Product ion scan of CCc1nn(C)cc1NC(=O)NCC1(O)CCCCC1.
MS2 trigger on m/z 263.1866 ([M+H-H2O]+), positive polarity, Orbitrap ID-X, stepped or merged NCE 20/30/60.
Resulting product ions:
| m/z | rel. int. | ion |
|---|---|---|
| 55.054 | 95 | C4H7+ |
| 56.049 | 22 | C3H6N+ |
| 67.054 | 311 | C5H7+ |
| 69.045 | 24 | C3H5N2+ |
| 83.060 | 23 | C4H7N2+ |
| 93.070 | 62 | C7H9+ |
| 95.085 | 494 | C7H11+ |
| 112.112 | 999 | C7H14N+ |
| 124.050 | 54 | C5H6N3O+ |
| 152.082 | 440 | C7H10N3O+ |
| 169.109 | 46 | C7H13N4O+ |
| 181.109 | 63 | C8H13N4O+ |
| 263.187 | 499 | C14H23N4O+ |
